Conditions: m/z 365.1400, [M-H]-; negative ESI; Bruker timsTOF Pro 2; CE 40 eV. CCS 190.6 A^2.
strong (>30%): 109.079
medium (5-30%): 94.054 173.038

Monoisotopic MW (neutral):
366.1474
Possible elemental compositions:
C13H24F2N6S2 (+0.2 ppm), C15H22N6O3S (-0.4 ppm), C11H24ClN8O2P (+6.7 ppm), C14H24ClF5N2O (-6.7 ppm); 89 CHNOPSFCl formulas within 10 ppm
What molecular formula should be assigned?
C15H22N6O3S
Anyone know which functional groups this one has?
lactam, sulfonamide, imidazole, pyrazole
Structure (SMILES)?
CC(C)c1nc(S(=O)(=O)NC2CCCN(c3ccnn3C)C2=O)c[nH]1
Which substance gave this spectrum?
N-[1-(1-methyl-1H-pyrazol-5-yl)-2-oxopiperidin-3-yl]-2-(propan-2-yl)-1H-imidazole-4-sulfonamide
